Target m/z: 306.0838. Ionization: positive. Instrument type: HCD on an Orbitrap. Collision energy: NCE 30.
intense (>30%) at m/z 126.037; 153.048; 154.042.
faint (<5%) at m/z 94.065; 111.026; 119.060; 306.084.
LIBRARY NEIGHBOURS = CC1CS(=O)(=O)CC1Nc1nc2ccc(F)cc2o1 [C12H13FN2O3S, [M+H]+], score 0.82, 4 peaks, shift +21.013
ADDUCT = [M+H]+
NEUTRAL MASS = 305.0753
FORMULA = C15H16ClN3S
PRECURSOR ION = C15H17ClN3S+
FRAGMENTS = 154.042 C8H9ClN+; 153.048 C7H9N2S+; 126.037 C6H8NS+
SMILES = CC(=NNc1nc2c(s1)CCCC2)c1ccc(Cl)cc1
